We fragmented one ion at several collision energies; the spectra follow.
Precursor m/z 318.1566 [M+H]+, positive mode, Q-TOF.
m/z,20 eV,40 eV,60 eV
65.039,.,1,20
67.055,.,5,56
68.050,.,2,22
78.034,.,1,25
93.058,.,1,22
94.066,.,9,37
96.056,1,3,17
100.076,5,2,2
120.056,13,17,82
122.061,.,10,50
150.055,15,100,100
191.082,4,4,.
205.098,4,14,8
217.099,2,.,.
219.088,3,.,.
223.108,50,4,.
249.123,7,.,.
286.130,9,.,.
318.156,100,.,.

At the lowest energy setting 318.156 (C15H20N5O3+) is the base peak; at the highest, 150.055 (C8H8NO2+) is.
Question: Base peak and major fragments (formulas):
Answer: 223.108 C11H15N2O3+; 205.098 C11H13N2O2+; 150.055 C8H8NO2+; 122.061 C7H8NO+; 120.056 C6H6N3+; 96.056 C4H6N3+; 94.066 C6H8N+; 93.058 C6H7N+
Question: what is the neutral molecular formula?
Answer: C15H19N5O3
Question: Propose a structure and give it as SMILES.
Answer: COC1CC(c2ncn[nH]2)N(C(=O)c2coc(CC3CC3)n2)C1
Question: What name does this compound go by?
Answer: 5-[(2S,4R)-1-[2-(cyclopropylmethyl)-1,3-oxazole-4-carbonyl]-4-methoxypyrrolidin-2-yl]-1H-1,2,4-triazole
